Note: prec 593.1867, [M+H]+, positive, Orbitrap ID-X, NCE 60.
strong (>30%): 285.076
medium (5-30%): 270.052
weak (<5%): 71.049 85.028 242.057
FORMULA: C28H32O14
GROUPS: phenol, alcohol, methoxy, glycoside, benzene ring
NAME: Linarin
SMILES: COc1ccc(-c2cc(=O)c3c(O)cc(OC4OC(COC5OC(C)C(O)C(O)C5O)C(O)C(O)C4O)cc3o2)cc1
